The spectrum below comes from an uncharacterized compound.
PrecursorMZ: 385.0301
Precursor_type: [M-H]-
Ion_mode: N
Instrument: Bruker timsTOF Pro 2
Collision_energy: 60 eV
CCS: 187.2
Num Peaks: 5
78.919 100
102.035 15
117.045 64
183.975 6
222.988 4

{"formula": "C17H15BrN4O2", "smiles": "Brc1ccc(NC(=O)CNC(=O)c2cnn3ccccc23)c(C)c1"}
